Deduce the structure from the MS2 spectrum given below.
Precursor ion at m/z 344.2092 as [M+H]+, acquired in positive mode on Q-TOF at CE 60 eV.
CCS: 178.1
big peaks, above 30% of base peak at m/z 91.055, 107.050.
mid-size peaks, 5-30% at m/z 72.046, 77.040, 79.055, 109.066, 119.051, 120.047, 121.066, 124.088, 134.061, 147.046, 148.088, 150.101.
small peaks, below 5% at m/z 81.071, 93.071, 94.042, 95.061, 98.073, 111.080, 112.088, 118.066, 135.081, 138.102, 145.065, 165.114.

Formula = C18H25N5O2
Smiles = CCc1nnc2n1CC(NCc1ccccc1OCC(=O)NC)CC2
